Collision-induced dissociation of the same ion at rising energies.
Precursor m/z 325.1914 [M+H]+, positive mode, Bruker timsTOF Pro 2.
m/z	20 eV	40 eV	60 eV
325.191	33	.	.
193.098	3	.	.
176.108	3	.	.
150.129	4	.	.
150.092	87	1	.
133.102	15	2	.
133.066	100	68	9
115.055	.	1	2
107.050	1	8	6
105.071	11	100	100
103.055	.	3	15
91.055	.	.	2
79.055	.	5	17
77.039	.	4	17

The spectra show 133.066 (C9H9O+) as the strongest signal at low energy, with 105.071 (C8H9+) taking its place at high energy.
Fragment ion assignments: 150.092 C9H12NO+, 133.102 C10H13+, 133.066 C9H9O+, 105.071 C8H9+, 103.055 C8H7+, 79.055 C6H7+, 77.039 C6H5+
MolecularFormula: C20H24N2O2
Top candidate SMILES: c1ccc(C)c(CC(C)NC(=O)NCC2COc3ccccc32)c1
